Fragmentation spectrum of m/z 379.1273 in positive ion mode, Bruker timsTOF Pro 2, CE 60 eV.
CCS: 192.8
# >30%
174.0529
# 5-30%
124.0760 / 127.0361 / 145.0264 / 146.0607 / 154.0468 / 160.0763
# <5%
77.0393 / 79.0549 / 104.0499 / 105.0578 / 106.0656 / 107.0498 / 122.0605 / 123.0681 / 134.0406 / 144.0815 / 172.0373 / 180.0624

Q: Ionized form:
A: [M+H]+
Q: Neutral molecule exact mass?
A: 378.1191
Q: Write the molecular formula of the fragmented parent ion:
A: C19H18F3N2O3+
Q: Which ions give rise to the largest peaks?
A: 174.0529 C8H7F3N+, 154.0468 C8H6F2N+, 145.0264 C7H4F3+
Q: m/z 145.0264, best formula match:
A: C7H4F3+
Q: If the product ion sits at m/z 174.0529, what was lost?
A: C11H11NO3
Q: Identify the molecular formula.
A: C19H17F3N2O3
Q: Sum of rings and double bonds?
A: 11
Q: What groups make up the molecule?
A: amide, lactam, phenol, benzene ring, trifluoromethyl
Q: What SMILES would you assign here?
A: Cc1ccc(NC(=O)C2CC(=O)N(c3cccc(C(F)(F)F)c3)C2)c(O)c1
